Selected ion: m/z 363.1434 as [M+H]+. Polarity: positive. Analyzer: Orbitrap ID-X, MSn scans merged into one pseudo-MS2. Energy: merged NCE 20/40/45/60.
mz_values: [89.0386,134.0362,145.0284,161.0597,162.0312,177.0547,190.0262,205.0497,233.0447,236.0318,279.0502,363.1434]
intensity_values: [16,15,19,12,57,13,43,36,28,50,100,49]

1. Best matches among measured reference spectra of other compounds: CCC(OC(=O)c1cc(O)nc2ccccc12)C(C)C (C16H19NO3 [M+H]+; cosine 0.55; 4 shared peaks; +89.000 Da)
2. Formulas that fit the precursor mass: C10H19ClF4N8 (+1.1 ppm), C19H22O7 (-1.2 ppm), C12H27FN2O5S2 (+4.4 ppm), C12H19F5N4O3 (-4.4 ppm); 51 CHNOPSFCl formulas within 5 ppm
3. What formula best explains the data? C19H22O7
4. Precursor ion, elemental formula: C19H23O7+
5. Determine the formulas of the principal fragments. 279.0502 C13H11O7+, 236.0318 C11H8O6+, 233.0447 C12H9O5+, 205.0497 C11H9O4+, 190.0262 C10H6O4+
6. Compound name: CU-CPT22
7. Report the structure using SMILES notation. CCCCCCOC(=O)c1cc(=O)c(O)c2c(O)c(O)c(OC)cc2c1
